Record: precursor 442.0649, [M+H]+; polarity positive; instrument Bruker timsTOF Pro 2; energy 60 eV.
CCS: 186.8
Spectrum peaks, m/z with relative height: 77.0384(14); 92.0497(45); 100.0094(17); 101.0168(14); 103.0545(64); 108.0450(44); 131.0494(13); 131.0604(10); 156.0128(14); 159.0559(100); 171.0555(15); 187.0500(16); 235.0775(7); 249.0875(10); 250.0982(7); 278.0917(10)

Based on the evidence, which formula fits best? C19H15N5O4S2
SMILES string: O=C(Cc1n[nH]c(=O)c2ccccc12)Nc1ccc(S(=O)(=O)Nc2nccs2)cc1
